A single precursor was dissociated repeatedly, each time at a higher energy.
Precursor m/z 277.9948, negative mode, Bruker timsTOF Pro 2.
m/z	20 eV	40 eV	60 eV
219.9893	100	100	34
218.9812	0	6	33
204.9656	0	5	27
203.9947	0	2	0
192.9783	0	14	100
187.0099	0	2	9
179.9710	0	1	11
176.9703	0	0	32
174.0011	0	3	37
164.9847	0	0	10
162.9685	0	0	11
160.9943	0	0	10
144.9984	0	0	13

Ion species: [M-H]-
Peak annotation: 219.9893 C10H6NOS2-; 218.9812 C10H5NOS2-; 204.9656 C9H3NOS2-
What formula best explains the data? C12H9NO3S2
SMILES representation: C(=O)(O)COc1cc2sc(C)nc2c2sccc12
